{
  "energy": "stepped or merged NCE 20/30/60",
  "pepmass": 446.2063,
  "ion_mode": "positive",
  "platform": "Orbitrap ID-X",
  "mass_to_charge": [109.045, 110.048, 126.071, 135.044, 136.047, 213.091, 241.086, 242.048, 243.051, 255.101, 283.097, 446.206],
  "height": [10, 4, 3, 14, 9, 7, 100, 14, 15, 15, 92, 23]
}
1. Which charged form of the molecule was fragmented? [M+H]+
2. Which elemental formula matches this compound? C26H27N3O4
3. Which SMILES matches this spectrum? Cc1oc2cc3oc(=O)c(CCC(=O)N4CCN(c5ccccn5)CC4)c(C)c3cc2c1C
